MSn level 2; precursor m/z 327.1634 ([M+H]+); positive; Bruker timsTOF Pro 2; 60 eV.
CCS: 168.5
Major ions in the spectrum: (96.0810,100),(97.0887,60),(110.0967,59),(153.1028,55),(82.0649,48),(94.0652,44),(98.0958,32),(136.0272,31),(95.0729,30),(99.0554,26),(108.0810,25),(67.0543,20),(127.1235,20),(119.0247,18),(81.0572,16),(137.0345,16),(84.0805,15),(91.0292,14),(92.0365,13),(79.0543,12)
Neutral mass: 326.1554. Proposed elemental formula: C15H20F2N4O2. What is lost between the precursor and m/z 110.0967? C8H9F2N3O2. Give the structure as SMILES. C1CN(C)C2CN(C(=O)Nc3cccnc3OCC(F)F)CC12. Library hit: rac-(3aR,6aR)-N-[2-(2,2-difluoroethoxy)pyridin-3-yl]-1-methyl-octahydropyrrolo[2,3-c]pyrrole-5-carboxamide.
